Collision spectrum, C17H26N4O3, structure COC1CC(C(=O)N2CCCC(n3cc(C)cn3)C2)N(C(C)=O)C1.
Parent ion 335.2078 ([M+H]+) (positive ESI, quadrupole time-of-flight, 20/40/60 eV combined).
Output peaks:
| m/z | rel. int. | ion |
|---|---|---|
| 68.0510 | 10 | C4H6N+ |
| 84.0819 | 6 | C5H10N+ |
| 100.0767 | 100 | C5H10NO+ |
| 142.0874 | 76 | C7H12NO2+ |
| 166.1349 | 24 | C9H16N3+ |
| 170.0821 | 54 | C8H12NO3+ |
| 335.2088 | 31 | C17H27N4O3+ |
CCS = 177.5
